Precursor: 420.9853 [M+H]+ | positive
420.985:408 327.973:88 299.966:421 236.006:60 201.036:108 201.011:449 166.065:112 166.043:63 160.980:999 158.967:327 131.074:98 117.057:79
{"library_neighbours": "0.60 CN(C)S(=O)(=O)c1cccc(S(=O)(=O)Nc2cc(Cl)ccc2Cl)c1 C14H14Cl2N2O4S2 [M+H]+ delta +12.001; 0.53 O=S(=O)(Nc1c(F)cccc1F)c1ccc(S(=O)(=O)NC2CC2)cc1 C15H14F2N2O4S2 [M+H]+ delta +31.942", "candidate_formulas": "C15H14Cl2N2O4S2 (+2.0 ppm), C16H6FN2O9P (-3.5 ppm), C12H12Cl2F2N2O6S (+4.5 ppm); 294 CHNOPSFCl formulas within 10 ppm", "formula": "C15H14Cl2N2O4S2", "precursor_ion": "C15H15Cl2N2O4S2+", "fragments": "299.966 C12H8Cl2NO2S+", "groups": "aniline nitrogen; sulfonamide; benzene ring; aryl chloride", "smiles": "O=S(=O)(Nc1cc(Cl)ccc1Cl)c1cccc(S(=O)(=O)NC2CC2)c1", "instrument": "Bruker timsTOF Pro 2", "collision_energy": "20/40/60 eV combined", "ccs": "181.1"}
